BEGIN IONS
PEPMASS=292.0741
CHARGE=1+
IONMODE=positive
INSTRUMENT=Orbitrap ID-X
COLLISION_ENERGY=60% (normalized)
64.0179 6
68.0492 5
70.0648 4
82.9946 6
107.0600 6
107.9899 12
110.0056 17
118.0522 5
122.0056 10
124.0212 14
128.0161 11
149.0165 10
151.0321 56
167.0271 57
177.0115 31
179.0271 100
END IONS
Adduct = [M+H]+
Candidate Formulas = C7H16Cl2FN5O2 (+1.1 ppm), C12H15ClFNO4 (-1.9 ppm), C13H13N3O3S (-3.2 ppm), C11H7F2N7O (-4.1 ppm), C13H10FN3O4 (+4.4 ppm); 22 CHNOPSFCl formulas within 5 ppm
Formula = C13H13N3O3S
Fragments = 179.0271 C8H7N2OS+; 177.0115 C8H5N2OS+; 151.0321 C7H7N2S+; 149.0165 C7H5N2S+; 64.0179 C4H2N+
Diagnostic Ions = 70.0648 = pyrrolinium (proline/pyrrolidine immonium)
Smiles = Cc1nsc2ncc(C(=O)N3CCC(C(=O)O)C3)cc12
